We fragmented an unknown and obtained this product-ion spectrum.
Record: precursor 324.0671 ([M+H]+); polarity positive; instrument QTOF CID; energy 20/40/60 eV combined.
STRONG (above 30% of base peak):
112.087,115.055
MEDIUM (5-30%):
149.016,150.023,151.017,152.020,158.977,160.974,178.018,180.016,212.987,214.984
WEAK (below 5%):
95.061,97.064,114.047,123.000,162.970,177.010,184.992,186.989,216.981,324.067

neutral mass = 323.0592
precursor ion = C15H16Cl2N3O+
fragments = 150.023 C9H7Cl+, 115.055 C9H7+, 112.087 C5H10N3+
formula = C15H15Cl2N3O
rdbe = 9
groups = amide, benzene ring, pyrazole, aryl chloride
smiles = Cc1n[nH]c(NC(=O)C2CC2c2c(Cl)cccc2Cl)c1C
